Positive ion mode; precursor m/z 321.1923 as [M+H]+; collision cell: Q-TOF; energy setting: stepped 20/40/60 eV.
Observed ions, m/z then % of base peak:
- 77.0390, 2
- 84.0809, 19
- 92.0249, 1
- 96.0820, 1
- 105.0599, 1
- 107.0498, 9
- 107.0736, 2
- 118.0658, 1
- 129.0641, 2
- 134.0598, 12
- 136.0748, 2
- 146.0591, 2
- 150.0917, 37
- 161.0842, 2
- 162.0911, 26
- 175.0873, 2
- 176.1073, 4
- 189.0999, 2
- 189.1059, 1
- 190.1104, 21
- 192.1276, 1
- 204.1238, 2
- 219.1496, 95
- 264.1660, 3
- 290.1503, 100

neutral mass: 320.1848
formula: C16H24N4O3
fragments: 290.1503 C15H20N3O3+, 219.1496 C13H19N2O+, 190.1104 C11H14N2O+, 162.0911 C10H12NO+, 150.0917 C9H12NO+, 134.0598 C8H8NO+, 107.0498 C7H7O+, 84.0809 C5H10N+
neutral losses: CH5N (methylamine) to 290.1503
smiles: CNC(=O)NC(=O)C(C)N1CCN(c2cccc(OC)c2)CC1
